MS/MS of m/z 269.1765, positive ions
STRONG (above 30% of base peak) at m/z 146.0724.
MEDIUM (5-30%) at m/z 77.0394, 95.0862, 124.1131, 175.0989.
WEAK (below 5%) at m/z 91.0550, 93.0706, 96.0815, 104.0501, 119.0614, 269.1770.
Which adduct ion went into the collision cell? [M+H]+. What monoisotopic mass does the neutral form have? 268.1688. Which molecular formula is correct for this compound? C16H20N4. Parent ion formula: C16H21N4+. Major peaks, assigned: 146.0724 C8H8N3+, 124.1131 C8H14N+, 95.0862 C7H11+. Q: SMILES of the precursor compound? c1cccc(-n2cnnc2CNC2CCC23CCC3)c1. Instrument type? Bruker timsTOF Pro 2. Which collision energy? stepped 20/40/60 eV. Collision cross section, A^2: 167.3.
